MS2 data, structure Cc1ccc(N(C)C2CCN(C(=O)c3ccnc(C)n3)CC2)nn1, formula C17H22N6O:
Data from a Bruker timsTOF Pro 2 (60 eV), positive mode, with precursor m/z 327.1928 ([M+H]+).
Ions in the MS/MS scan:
124.087 = 12 = C6H10N3+, 110.060 = 3 = C6H8NO+, 95.061 = 8 = C5H7N2+, 93.045 = 100 = C5H5N2+, 80.050 = 3 = C5H6N+, 66.034 = 8 = C4H4N+
Ion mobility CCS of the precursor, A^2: 172.4
